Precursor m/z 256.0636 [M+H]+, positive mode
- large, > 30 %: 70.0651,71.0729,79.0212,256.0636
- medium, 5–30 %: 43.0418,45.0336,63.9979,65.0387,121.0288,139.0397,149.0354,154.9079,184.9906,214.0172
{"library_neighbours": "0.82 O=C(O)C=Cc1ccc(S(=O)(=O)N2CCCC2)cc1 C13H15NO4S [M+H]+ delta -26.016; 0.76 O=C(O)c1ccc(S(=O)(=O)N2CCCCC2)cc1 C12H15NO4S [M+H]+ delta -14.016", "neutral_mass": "255.0565", "formula": "C11H13NO4S", "diagnostic_ions": "70.0651 = pyrrolinium (proline/pyrrolidine immonium)", "smiles": "O=C(O)c1cccc(S(=O)(=O)N2CCCC2)c1", "instrument": "Orbitrap ID-X", "collision_energy": "NCE 20/30/60 merged"}
